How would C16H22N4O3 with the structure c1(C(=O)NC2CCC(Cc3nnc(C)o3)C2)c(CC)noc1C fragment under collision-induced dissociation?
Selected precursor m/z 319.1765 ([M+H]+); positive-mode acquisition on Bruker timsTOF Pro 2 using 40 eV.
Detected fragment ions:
67.0546 5 C5H7+
68.0133 65 C3H2NO+
96.0449 100 C5H6NO+
99.0560 13 C4H7N2O+
112.0765 2 C6H10NO+
138.0557 42 C7H8NO2+
165.1028 19 C9H13N2O+
Ion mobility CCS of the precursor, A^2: 177.0
